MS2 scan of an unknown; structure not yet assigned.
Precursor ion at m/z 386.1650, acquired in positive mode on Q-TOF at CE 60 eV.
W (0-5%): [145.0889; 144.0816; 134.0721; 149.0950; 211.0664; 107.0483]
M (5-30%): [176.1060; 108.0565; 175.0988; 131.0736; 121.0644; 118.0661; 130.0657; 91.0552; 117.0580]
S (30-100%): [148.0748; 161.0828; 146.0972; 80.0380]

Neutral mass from [M+H]+: 386.1650 - 1.0073 = 385.1577 Da.
Elemental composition C19H23N5O2S (+1.2 ppm, RDBE 11), picked from 87 formulas within 10 ppm.
Consistent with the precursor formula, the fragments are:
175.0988 C9H11N4+, loss of C10H13NO2S
161.0828 C8H9N4+, loss of C11H15NO2S
146.0972 C10H12N+, loss of C9H12N4O2S
131.0736 C9H9N+, loss of C10H15N4O2S
118.0661 C8H8N+, loss of C11H16N4O2S
Proposed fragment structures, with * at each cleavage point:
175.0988 *Nc1ccc2nnc(C(C)C)n2c1
146.0972 *c1ccc2c(c1)N(C)CCC2
131.0736 *c1ccc2c(c1)N(*)CCC2
We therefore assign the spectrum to CC(C)c1nnc2ccc(NS(=O)(=O)c3ccc4c(c3)N(C)CCC4)cn12, a compound of formula C19H23N5O2S.
